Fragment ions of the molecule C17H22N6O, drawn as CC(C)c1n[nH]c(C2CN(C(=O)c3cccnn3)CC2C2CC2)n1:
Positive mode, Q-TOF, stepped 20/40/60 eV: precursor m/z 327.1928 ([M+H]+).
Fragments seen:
327.1944 (999, C17H23N6O+), 192.1505 (548, C11H18N3+), 176.1193 (95, C10H14N3+), 150.1035 (80, C8H12N3+), 138.1034 (68, C7H12N3+), 204.1504 (62, C12H18N3+), 136.0514 (60, C6H6N3O+), 112.0876 (51, C5H10N3+), 107.0246 (48, C5H3N2O+), 162.1037 (44, C9H12N3+), 125.0953 (28), 216.1147 (26, C12H14N3O+), 188.1188 (26, C11H14N3+), 79.0296 (24, C4H3N2+)
CCS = 177.0
